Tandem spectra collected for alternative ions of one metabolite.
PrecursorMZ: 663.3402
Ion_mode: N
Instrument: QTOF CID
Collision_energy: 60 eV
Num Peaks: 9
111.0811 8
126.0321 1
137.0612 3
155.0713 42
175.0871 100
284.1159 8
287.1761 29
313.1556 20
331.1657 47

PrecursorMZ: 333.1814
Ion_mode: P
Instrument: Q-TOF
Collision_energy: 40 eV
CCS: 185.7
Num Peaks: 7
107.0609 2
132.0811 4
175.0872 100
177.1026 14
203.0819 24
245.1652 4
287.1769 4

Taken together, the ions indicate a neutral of 332.1737 from 663.3402 as [2M-H]-, 332.1741 from 333.1814 as [M+H]+.
Q: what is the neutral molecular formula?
C18H24N2O4
Product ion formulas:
from the [M+H]+ precursor, 287.1769 C17H23N2O2+, 245.1652 C15H21N2O+, 203.0819 C11H11N2O2+, 177.1026 C10H13N2O+, 175.0872 C10H11N2O+
Deduced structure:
CCC(CC)(CC(=O)Nc1ccc(N2CCCC2=O)cc1)C(=O)O
